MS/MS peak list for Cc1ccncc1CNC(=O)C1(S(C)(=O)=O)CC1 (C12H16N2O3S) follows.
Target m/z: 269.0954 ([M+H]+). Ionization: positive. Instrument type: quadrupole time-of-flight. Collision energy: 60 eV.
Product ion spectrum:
77.0394|517[C6H5+] 78.0359|173 79.0551|217 80.0500|40[C5H6N+] 92.0501|40[C6H6N+] 93.0579|169[C6H7N+] 94.0659|917[C6H8N+] 104.0497|46[C7H6N+] 106.0659|999[C7H8N+] 117.0581|60 118.0657|48 121.0767|663[C7H9N2+] 130.0660|66 132.0817|63 144.0817|34 149.0718|28[C8H9N2O+]
